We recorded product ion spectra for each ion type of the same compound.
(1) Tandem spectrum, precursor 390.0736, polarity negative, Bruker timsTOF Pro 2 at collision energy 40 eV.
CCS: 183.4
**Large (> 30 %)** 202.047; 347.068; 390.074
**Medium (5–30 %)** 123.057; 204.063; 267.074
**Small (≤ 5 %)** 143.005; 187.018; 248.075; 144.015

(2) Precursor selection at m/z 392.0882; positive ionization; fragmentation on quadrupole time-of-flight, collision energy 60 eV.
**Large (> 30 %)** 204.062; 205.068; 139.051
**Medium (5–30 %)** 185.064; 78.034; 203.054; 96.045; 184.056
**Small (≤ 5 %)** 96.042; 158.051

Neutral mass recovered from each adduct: 391.0809 from 390.0736 as [M-H]-; 391.0809 from 392.0882 as [M+H]+.
{"formula": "C18H15F2N3O3S", "fragments": "from the [M-H]- precursor, 347.068 C17H13F2N2O2S-; 204.063 C12H8F2N-; 202.047 C12H6F2N-; 187.018 C6H7N2O3S-; 123.057 C6H7N2O-", "smiles": "Cn1cc(S(=O)(=O)Nc2ccc(F)cc2-c2ccc(F)cc2)cc1C(N)=O"}
